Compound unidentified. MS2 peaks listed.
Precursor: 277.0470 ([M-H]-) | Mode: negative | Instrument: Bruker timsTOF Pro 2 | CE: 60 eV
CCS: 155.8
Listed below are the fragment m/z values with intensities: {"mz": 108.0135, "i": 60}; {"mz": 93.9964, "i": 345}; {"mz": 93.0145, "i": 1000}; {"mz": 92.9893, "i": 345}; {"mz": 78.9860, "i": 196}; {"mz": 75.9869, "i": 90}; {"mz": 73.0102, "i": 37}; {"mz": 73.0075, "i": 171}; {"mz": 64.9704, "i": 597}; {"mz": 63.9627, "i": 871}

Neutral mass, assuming [M-H]-: 277.0470 + 1.0073 = 278.0543 Da.
Only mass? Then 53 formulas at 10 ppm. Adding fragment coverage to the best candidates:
C12H16ClFO2S -0.3 ppm, 88%
C11H16FO3PS +0.3 ppm, 100%
C10H12F2N2O3S +2.2 ppm, 100%
C10H15FN2O2S2 -5.8 ppm, 100%
C13H11FN2O2S +6.3 ppm, 100%
No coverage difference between C10H12F2N2O3S and C11H16FO3PS was observed; formula = C10H12F2N2O3S (+2.2 ppm, RDBE 5).
Going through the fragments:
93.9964 CH4NO2S-, loss of C9H7F2NO
93.0145 C6H2F-, loss of C4H9FN2O3S
92.9893 CH3NO2S-, loss of C9H8F2NO
64.9704 HO2S-, loss of C10H10F2N2O
63.9627 O2S-, loss of C10H11F2N2O
Annotation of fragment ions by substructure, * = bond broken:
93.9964 *S(=O)(=O)NC
92.9893 *S(=O)(=O)NC
The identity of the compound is C(CNC(=O)c1ccc(F)cc1F)S(=O)(=O)NC, formula C10H12F2N2O3S.
